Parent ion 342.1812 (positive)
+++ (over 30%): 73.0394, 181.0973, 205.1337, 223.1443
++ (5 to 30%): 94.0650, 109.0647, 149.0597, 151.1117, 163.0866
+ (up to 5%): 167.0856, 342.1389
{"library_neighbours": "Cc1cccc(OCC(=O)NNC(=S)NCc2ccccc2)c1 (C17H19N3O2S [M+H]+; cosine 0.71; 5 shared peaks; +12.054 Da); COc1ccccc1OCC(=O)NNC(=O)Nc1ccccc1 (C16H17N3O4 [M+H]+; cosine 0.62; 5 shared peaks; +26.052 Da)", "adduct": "[M+H]+", "neutral_mass": "341.1739", "formula": "C19H23N3O3", "groups": "amide; urea; benzene ring", "smiles": "N(C(=O)NNC(=O)COc1cc(C)ccc1C(C)C)c1ccccc1", "instrument": "Orbitrap ID-X", "collision_energy": "20% (normalized)"}
